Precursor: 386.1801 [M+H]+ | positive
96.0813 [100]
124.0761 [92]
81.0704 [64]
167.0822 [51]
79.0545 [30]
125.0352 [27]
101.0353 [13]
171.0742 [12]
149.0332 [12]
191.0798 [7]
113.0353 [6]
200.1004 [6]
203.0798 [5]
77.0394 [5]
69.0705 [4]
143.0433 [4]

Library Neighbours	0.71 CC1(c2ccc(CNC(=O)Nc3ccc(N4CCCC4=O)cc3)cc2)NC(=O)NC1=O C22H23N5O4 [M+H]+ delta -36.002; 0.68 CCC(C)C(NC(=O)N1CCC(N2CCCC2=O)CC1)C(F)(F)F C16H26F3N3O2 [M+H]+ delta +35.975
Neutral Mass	385.1726
Formula	C17H22F3N5O2
Precursor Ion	C17H23F3N5O2+
Smiles	O=C1NC(=O)NC12CCC(NCC1CCc3nc(C(F)(F)F)cn3C1)CC2
Instrument	Bruker timsTOF Pro 2
Collision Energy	60 eV
Ccs	177.7
